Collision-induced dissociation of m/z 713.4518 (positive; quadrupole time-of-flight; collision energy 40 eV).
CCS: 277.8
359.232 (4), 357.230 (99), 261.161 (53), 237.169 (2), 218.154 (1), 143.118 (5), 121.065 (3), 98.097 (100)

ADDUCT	[2M+H]+
FORMULA	C20H28N4O2
NAME	2-(3,5-dimethyl-1H-pyrazol-4-yl)-N-(4,5,6,7-tetrahydro-1-benzofuran-4-yl)azepane-1-carboxamide
SMILES	Cc1n[nH]c(C)c1C1CCCCCN1C(=O)NC1CCCc2occc21
